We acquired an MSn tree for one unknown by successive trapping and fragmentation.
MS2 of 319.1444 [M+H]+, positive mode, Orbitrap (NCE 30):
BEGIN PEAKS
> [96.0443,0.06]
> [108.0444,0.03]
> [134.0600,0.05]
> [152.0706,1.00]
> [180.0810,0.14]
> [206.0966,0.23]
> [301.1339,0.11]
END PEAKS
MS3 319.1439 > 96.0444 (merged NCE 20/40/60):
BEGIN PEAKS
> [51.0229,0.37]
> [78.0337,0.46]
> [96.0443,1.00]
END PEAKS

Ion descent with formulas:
C20H19N2O2+ -(C15H13NO)-> C5H6NO+
Write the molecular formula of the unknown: C20H18N2O2. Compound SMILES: c1cccc2c1c1ccccc1n2CC(O)COc1ccccn1.
